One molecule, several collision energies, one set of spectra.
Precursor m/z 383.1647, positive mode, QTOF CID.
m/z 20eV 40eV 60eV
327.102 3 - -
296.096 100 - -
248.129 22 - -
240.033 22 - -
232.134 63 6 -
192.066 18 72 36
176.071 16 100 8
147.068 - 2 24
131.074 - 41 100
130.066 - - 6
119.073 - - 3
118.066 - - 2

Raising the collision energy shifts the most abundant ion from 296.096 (C14H18NO4S+) to 131.074 (C9H9N+).
What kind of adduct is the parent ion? [M+H]+. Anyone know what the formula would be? C18H26N2O5S. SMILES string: c12cc(S(=O)(=O)N3CCOCC3)ccc1N(CC(=O)OC(C)(C)C)CC2. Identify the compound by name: tert-butyl 2-[5-(morpholine-4-sulfonyl)-2,3-dihydro-1H-indol-1-yl]acetate.
